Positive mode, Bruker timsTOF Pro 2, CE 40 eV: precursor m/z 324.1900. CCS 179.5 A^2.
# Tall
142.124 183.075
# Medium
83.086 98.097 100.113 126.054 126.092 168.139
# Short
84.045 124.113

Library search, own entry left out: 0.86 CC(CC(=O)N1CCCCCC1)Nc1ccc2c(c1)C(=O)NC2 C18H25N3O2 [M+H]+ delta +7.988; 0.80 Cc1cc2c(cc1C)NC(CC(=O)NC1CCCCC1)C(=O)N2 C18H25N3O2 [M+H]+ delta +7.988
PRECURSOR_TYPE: [M+H]+
Formulas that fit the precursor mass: C14H24F3N3O2 (+2.0 ppm), C17H23F2N3O (+5.6 ppm), C11H25N5O6 (+6.9 ppm); 24 CHNOPSFCl formulas within 10 ppm
What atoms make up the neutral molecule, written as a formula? C14H24F3N3O2
Product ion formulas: 183.075 C6H10F3N2O+; 168.139 C10H18NO+; 142.124 C8H16NO+; 126.092 C7H12NO+; 100.113 C6H14N+
Deduced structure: CC(CC(=O)N1CCCCCC1)NCC(=O)NCC(F)(F)F
